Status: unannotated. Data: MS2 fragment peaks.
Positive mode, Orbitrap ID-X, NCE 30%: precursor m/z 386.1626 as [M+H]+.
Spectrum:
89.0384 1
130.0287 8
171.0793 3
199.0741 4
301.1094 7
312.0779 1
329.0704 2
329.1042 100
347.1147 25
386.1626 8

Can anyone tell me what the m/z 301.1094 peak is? C18H13N4O+
Name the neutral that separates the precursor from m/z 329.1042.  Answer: C3H7N
Which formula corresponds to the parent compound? C22H19N5O2
Translate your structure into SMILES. Cc1ccc(C(=O)NC2CC2)cc1-n1ncc(C(=O)c2cccc(C#N)c2)c1N
Title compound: Acumapimod
